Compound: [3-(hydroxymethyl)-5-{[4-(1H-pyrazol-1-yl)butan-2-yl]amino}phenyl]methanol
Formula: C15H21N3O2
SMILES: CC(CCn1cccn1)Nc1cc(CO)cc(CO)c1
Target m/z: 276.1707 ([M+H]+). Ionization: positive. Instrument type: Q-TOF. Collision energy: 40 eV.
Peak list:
123.0921 1000 (C7H11N2+)
81.0449 704 (C4H5N2+)
69.0449 342 (C3H5N2+)
166.0870 176 (C9H12NO2+)
187.0872 133
144.0806 127 (C10H10N+)
162.0916 118 (C10H12NO+)
157.0891 102 (C11H11N+)
163.0991 85 (C10H13NO+)
130.0655 78 (C9H8N+)
132.0803 73 (C9H10N+)
131.0729 72 (C9H9N+)
172.1126 72 (C12H14N+)
156.0758 66
157.0765 62
169.0768 60
CCS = 167.8
